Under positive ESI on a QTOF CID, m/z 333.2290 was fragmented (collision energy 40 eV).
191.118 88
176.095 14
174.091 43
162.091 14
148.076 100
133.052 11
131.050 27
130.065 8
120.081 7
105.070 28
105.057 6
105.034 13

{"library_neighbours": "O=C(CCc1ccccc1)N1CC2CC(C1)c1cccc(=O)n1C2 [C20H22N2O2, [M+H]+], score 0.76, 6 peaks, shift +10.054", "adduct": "[M+H]+", "neutral_mass": "332.2212", "candidate_formulas": "C18H28N4O2 (+1.5 ppm), C17H32O6 (+5.5 ppm), C11H25FN10O (+6.1 ppm); 15 CHNOPSFCl formulas within 10 ppm", "formula": "C18H28N4O2", "fragments": "191.118 C11H15N2O+, 174.091 C11H12NO+, 148.076 C9H10NO+, 131.050 C9H7O+, 105.070 C8H9+", "diagnostic_ions": "105.034 = benzoyl", "rdbe": "7", "name": "4-(1-aminoethyl)-N-{2-[(cyclohexylcarbamoyl)amino]ethyl}benzamide", "smiles": "CC(N)c1ccc(C(=O)NCCNC(=O)NC2CCCCC2)cc1"}
